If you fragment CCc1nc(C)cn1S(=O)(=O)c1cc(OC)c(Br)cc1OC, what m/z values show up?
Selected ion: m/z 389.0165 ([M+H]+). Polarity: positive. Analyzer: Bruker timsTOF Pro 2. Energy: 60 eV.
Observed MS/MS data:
(78.047, 1000)
(109.077, 509) <C6H9N2+>
(108.057, 507) <C7H8O+>
(154.950, 471) <C6H4Br+>
(169.937, 263) <C6H3BrO+>
(77.039, 213) <C6H5+>
(79.054, 175)
(124.052, 172)
(95.061, 118) <C5H7N2+>
(93.034, 103)
Collision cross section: 177.5
